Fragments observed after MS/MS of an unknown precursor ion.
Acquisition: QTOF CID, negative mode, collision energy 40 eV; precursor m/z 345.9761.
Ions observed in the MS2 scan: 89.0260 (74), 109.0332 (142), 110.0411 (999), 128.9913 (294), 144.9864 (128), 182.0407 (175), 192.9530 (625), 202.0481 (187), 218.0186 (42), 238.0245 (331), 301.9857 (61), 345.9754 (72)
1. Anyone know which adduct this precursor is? [M-H]-
2. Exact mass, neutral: 346.9831
3. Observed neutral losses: CO2 (carbon dioxide) to 301.9857
4. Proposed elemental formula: C13H8ClF2NO4S
5. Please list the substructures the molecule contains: carboxylic acid; aniline nitrogen; sulfonamide; benzene ring; aryl fluoride; aryl chloride
6. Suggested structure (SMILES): O=C(O)c1cc(NS(=O)(=O)c2cc(F)cc(Cl)c2)ccc1F
7. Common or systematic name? 5-(3-chloro-5-fluorobenzenesulfonamido)-2-fluorobenzoic acid
